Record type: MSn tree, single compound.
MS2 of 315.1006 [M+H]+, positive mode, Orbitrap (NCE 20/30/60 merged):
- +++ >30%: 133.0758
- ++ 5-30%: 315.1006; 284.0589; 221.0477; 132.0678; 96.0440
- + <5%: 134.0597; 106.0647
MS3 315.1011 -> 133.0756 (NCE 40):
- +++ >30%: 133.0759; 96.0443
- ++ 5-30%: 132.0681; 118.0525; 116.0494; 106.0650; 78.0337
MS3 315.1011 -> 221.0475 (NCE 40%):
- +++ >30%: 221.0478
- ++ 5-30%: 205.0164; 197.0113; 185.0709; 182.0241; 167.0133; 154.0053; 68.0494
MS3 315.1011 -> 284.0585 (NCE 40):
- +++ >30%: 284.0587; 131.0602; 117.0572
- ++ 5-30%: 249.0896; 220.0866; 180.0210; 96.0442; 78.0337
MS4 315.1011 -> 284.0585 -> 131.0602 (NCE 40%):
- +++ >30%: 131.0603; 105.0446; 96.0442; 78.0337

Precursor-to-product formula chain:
C16H16ClN4O+ -(C8H7ClN2O)-> C8H9N2+
C16H16ClN4O+ -(C5H6N2)-> C11H10ClN2O+
C16H16ClN4O+ -(CH5N)-> C15H11ClN3O+ -(C7H4ClNO)-> C8H7N2+
Predicted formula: C16H15ClN4O. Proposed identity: 6-chloro-N-methyl-N-[1-(pyridin-2-yl)azetidin-3-yl]-1,3-benzoxazol-2-amine. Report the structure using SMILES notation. CN(c1nc2ccc(Cl)cc2o1)C1CN(c2ccccn2)C1.
